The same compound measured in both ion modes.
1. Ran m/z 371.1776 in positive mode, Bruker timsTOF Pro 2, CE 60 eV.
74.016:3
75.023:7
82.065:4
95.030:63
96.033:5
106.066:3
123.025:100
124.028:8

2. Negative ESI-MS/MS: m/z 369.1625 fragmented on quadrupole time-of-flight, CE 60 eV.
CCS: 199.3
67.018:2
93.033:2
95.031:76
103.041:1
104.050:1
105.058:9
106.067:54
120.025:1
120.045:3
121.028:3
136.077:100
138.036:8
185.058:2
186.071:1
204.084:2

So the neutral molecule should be 370.1703 from 371.1776 as [M+H]+, 370.1698 from 369.1625 as [M-H]-.
- MolecularFormula: C21H23FN2O3
- Which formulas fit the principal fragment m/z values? from the [M-H]- precursor, 138.036 C7H5FNO-; 136.077 C8H10NO-; 120.045 C7H6NO-; 105.058 C7H7N-; 95.031 C6H4F-
- Top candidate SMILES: c1(NC(=O)C2CCN(C(=O)c3ccc(F)cc3)CC2)cccc(COC)c1
